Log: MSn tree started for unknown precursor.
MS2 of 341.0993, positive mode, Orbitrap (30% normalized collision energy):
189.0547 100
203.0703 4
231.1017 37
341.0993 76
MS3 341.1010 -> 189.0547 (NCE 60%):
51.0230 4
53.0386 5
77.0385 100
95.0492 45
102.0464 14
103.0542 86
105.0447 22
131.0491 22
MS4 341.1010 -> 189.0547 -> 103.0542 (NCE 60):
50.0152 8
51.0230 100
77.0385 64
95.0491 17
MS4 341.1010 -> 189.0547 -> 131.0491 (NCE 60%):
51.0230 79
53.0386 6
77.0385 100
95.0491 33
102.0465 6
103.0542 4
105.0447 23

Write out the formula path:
C17H18NaO6+ -(C6H9NaO3)-> C11H9O3+ -(C3H2O3)-> C8H7+
C17H18NaO6+ -(C6H9NaO3)-> C11H9O3+ -(C2H2O2)-> C9H7O+
{"adduct": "[M+Na]+", "formula": "C17H18O6", "class": "Phenylpropanoids and polyketides / Coumarins and derivatives", "smiles": "COc1ccc2ccc(=O)oc2c1C(OC(C)=O)C(=O)C(C)C", "name": "Hainanmurpanin", "main_family": "Rutaceae"}
